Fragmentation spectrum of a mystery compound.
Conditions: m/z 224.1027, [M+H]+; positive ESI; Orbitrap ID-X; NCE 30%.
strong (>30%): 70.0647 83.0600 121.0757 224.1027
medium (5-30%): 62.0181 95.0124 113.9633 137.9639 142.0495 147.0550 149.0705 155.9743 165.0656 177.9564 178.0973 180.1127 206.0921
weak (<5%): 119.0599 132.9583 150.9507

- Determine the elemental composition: C10H13N3O3
- Structure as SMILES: CN1C(=O)CC(C(=O)O)C1c1ccnn1C
